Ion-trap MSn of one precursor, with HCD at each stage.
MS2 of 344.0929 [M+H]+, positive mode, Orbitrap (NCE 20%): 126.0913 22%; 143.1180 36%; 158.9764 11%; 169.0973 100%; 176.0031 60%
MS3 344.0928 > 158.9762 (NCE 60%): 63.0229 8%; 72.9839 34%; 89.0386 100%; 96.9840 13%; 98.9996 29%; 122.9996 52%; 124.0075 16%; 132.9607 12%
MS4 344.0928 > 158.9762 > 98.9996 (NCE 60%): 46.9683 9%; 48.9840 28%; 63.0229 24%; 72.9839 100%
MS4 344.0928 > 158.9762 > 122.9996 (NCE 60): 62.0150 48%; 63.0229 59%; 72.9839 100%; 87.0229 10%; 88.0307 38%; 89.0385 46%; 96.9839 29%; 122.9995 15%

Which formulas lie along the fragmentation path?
C15H20Cl2N3O2+ -(C8H15N3O2)-> C7H5Cl2+ -(C2HCl)-> C5H4Cl+
C15H20Cl2N3O2+ -(C8H15N3O2)-> C7H5Cl2+ -(ClH)-> C7H4Cl+
formula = C15H19Cl2N3O2
smiles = CC(CN1CCCC1=O)NC(=O)NCc1cccc(Cl)c1Cl
